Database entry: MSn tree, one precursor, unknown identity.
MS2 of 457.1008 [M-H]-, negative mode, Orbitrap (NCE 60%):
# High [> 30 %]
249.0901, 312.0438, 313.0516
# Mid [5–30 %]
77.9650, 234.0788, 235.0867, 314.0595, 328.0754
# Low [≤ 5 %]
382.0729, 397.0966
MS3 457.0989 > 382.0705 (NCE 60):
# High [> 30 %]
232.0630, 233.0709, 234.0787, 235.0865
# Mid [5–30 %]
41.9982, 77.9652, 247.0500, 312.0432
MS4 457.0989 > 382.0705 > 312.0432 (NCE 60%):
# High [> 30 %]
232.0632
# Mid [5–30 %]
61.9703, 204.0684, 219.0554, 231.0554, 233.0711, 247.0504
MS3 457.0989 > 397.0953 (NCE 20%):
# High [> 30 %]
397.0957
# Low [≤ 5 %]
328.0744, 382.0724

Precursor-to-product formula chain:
C21H21N4O4S2- -(C2H5NO2)-> C19H16N3O2S2-
C21H21N4O4S2- -(C2H4S)-> C19H17N4O4S-
1. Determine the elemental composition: C21H22N4O4S2
2. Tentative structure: COc1cccc2c(Nc3ccc(S(N)(=O)=O)cc3)cc(C(=O)N3CCSCC3)nc12
3. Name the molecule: 4-{[8-METHOXY-2-(THIOMORPHOLINE-4-CARBONYL)QUINOLIN-4-YL]AMINO}BENZENE-1-SULFONAMIDE
